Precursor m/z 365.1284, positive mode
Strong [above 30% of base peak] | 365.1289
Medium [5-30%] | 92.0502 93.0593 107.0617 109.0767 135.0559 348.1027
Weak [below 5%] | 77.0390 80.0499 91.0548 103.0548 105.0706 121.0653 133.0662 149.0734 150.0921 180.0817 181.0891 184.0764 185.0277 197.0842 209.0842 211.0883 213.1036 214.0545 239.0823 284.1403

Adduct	[M+H]+
Formula	C16H20N4O4S
Smiles	COc1ccc(CCNC(=O)NCc2cccnc2)cc1S(N)(=O)=O
Instrument	Bruker timsTOF Pro 2
Collision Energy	stepped 20/40/60 eV
Ccs	177.5
